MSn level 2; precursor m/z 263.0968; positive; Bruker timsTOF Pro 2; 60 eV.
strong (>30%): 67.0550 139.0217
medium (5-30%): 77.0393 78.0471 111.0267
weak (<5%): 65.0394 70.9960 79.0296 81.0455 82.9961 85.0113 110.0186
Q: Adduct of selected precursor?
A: [M+H]+
Q: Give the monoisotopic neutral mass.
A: 262.0888
Q: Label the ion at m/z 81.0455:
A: C4H5N2+
Q: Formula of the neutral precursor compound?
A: C12H14N4OS
Q: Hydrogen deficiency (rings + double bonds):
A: 8
Q: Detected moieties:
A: amide, thiophene, pyrimidine
Q: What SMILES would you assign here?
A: Cc1cc(C(=O)NCc2nccc(N)n2)sc1C
Q: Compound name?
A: N-[(4-aminopyrimidin-2-yl)methyl]-4,5-dimethylthiophene-2-carboxamide
